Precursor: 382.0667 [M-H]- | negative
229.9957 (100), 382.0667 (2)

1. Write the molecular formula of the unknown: C16H15F2N3O4S
2. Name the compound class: Sulfinylbenzimidazoles
3. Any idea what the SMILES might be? COc1ccnc(C[S+]([O-])c2nc3ccc(OC(F)F)cc3[nH]2)c1OC
4. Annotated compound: pantoprazole
5. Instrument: Orbitrap ID-X
6. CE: NCE 15%
